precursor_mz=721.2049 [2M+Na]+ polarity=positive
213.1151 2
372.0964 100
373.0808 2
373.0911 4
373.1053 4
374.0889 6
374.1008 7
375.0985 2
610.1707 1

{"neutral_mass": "349.1072", "formula": "C14H18F3N3O2S", "fragments": "372.0964 C14H18F3N3NaO2S+", "instrument": "Bruker timsTOF Pro 2", "collision_energy": "60 eV", "ccs": "260.8"}
